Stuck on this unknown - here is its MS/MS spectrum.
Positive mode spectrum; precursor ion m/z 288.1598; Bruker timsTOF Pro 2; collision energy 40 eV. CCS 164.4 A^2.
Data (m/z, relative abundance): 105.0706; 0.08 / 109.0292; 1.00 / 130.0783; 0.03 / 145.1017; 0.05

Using [M+H]+, the arithmetic 288.1598 - 1.0073 gives 287.1525 Da for M.
Formula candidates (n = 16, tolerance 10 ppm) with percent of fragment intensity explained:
C10H21N7OS -1.1 ppm, 96%
C17H21NO3 +1.3 ppm, 100%
C11H22N5O2P +4.9 ppm, 100%
C10H18FN7O2 +6.7 ppm, 100%
Fragment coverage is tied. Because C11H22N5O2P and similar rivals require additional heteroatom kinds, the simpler C17H21NO3 is chosen (+1.3 ppm; RDBE 8).
Fragment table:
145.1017 C11H13+, loss of C6H9NO3
109.0292 C6H5O2+, loss of C11H17NO
105.0706 C8H9+, loss of C9H13NO3
The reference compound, Cc1ccc(CC(CO)CNC(=O)c2ccoc2C)cc1, has the formula C17H21NO3.
